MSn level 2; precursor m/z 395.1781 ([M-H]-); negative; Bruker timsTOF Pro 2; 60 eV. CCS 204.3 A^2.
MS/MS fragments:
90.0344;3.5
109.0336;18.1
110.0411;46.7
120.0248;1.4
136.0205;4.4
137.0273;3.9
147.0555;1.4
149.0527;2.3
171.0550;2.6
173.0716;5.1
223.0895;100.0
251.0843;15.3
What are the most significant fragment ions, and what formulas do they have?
251.0843 C12H12FN2O3-; 223.0895 C11H12FN2O2-; 173.0716 C10H9N2O-; 136.0205 C7H3FNO-; 110.0411 C6H5FN-; 109.0336 C6H4FN-; 90.0344 C6H4N-
Ion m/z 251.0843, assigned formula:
C12H12FN2O3-
What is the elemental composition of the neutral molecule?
C23H25FN2O3
What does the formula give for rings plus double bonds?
12
Canonical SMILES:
CC1(C(=O)Nc2ccc(C(=O)N3CCOCC3)c(F)c2)CCCc2ccccc21
Any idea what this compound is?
N-[3-fluoro-4-(morpholine-4-carbonyl)phenyl]-1-methyl-1,2,3,4-tetrahydronaphthalene-1-carboxamide
